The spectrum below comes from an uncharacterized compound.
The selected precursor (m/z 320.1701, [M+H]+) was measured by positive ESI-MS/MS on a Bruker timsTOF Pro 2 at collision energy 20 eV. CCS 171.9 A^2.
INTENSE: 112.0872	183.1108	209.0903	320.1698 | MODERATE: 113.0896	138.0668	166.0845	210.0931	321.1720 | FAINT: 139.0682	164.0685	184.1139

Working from [M+H]+: M = 320.1701 - 1.0073 = 319.1628 Da.
Of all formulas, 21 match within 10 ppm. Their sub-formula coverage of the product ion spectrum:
C9H22N9O2P -1.8 ppm, 89%
C13H20F3N5O +2.6 ppm, 95%
C15H26FNO3S +3.4 ppm, 90%
C11H25N7S2 +4.8 ppm, 77%
C15H21N5O3 -5.1 ppm, 91%
Preferred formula C13H20F3N5O -- +2.6 ppm, RDBE 5, strongest fragment support.
Breaking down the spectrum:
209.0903 C8H12F3N2O+, loss of C5H9N3
183.1108 C7H14F3N2+, loss of C6H7N3O
166.0845 C7H11F3N+, loss of C6H10N4O
164.0685 C7H9F3N+, loss of C6H12N4O
138.0668 C6H8N3O+, loss of C7H13F3N2
112.0872 C5H10N3+, loss of C8H11F3N2O
Rough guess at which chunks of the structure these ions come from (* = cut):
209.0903 *C(=O)NCC1CCN(CC(F)(F)F)C1
183.1108 *NCC1CCN(CC(F)(F)F)C1
166.0845 *CC1CCN(CC(F)(F)F)C1
164.0685 *CC1CCN(CC(F)(F)F)C1
Final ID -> CCn1cc(NC(=O)NCC2CCN(CC(F)(F)F)C2)cn1 | C13H20F3N5O
